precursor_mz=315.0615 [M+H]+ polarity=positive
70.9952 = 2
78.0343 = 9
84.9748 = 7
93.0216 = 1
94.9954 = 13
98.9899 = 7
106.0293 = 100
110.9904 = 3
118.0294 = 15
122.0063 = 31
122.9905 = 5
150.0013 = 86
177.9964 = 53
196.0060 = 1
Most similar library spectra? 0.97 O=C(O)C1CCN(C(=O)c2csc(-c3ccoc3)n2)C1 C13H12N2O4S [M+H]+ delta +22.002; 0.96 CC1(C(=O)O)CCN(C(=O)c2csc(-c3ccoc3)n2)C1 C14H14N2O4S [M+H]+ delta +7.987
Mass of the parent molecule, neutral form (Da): 314.0537
Possible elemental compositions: C13H12F2N2O3S (+1.8 ppm), C10H13F3N2O4S (-1.9 ppm), C8H16ClFN6S2 (-2.6 ppm), C10H10F4N2O5 (+5.2 ppm); 82 CHNOPSFCl formulas within 10 ppm
What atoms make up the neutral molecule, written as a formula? C13H12F2N2O3S
Enter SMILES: O=C(c1csc(-c2ccoc2)n1)N1CCOC(C(F)F)C1
Which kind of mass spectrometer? Bruker timsTOF Pro 2
Collision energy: 60 eV
Collision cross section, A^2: 163.4
